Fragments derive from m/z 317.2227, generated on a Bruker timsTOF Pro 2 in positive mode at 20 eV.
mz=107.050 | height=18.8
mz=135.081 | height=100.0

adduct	[M+H]+
neutral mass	316.2151
candidate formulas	C19H28N2O2 (+1.1 ppm), C9H26F2N8O2 (+2.4 ppm), C14H28F4N2O (+5.2 ppm), C12H25FN8O (+6.0 ppm); 12 CHNOPSFCl formulas within 10 ppm
formula	C19H28N2O2
fragments	135.081 C9H11O+; 107.050 C7H7O+
diagnostic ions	107.050 = hydroxybenzyl
name	1-cyclopropanecarbonyl-N-[(4-ethoxyphenyl)methyl]-3-methylpiperidin-4-amine
smiles	CCOc1ccc(CNC2CCN(C(=O)C3CC3)CC2C)cc1
